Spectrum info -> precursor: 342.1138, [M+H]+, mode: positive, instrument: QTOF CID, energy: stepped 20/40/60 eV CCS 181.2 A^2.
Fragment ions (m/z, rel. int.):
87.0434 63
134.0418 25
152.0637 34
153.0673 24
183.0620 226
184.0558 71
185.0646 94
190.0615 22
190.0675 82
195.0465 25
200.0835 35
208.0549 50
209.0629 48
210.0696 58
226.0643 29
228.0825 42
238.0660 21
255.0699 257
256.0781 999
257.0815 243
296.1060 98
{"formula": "C19H16FNO4", "smiles": "CC(C)(Oc1cc2c(cc1-c1cc(F)cc(C#N)c1)CCO2)C(=O)O", "name": "2-{[5-(3-cyano-5-fluorophenyl)-2,3-dihydro-1-benzofuran-6-yl]oxy}-2-methylpropanoic acid"}
